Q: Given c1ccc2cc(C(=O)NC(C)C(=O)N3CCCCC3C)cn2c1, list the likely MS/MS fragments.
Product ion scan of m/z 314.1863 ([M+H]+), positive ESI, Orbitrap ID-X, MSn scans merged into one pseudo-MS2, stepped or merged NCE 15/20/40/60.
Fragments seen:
over 30% at m/z 100.1119 [C6H14N+] 144.0442 [C9H6NO+] 55.0542 [C4H7+] 116.0494 [C8H6N+].
5 to 30% at m/z 215.0815 [C12H11N2O2+] 89.0385 187.0866 [C11H11N2O+] 134.0599 [C8H8NO+].
